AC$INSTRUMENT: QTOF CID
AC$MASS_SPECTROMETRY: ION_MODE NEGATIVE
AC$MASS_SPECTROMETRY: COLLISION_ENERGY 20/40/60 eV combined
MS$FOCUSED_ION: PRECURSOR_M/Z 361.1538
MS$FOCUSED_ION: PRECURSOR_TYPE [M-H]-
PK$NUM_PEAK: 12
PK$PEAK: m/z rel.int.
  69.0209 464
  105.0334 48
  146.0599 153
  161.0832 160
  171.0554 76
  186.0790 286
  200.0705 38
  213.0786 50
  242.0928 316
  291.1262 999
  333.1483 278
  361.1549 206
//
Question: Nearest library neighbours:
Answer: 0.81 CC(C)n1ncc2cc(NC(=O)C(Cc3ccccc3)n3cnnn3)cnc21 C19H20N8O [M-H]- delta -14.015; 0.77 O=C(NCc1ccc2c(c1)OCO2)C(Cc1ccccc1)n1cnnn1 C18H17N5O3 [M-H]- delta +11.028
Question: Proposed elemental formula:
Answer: C18H18N8O
Question: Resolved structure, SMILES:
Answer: Cc1nn(C)c2ncc(NC(=O)C(Cc3ccccc3)n3cnnn3)cc12
